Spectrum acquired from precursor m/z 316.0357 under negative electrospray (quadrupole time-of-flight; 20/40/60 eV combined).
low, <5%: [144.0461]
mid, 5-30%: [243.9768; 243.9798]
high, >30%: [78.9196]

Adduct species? [M-H]-
Formula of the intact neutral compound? C13H17BrFNO2
Tentative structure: c1(F)ccc(Br)c(CNC(=O)CC(O)C(C)C)c1
Compound: N-[(2-bromo-5-fluorophenyl)methyl]-3-hydroxy-4-methylpentanamide
